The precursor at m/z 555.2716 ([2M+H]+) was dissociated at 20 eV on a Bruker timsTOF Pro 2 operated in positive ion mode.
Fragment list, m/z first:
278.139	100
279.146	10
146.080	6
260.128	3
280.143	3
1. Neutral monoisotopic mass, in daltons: 277.1314
2. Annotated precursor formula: C30H39N2O8+
3. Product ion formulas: 278.139 C15H20NO4+; 260.128 C15H18NO3+; 146.080 C6H12NO3+
4. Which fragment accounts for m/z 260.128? C15H18NO3+
5. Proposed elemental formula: C15H19NO4
6. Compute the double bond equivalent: 7
7. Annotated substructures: carboxylic acid, amide, benzene ring, morpholine
8. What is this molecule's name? 2-[4-(2-phenylpropanoyl)morpholin-3-yl]acetic acid
9. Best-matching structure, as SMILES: CC(C(=O)N1CCOCC1CC(=O)O)c1ccccc1
